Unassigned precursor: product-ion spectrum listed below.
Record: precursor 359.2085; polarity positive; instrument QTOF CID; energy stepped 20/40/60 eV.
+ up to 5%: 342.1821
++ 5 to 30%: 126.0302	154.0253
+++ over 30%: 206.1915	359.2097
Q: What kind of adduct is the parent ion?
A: [M+H]+
Q: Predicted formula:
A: C19H26N4O3
Q: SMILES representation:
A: Nc1c(C(=O)N2CCC3(CC2)C2CC4CC(C2)CC3C4)[nH]c(=O)[nH]c1=O
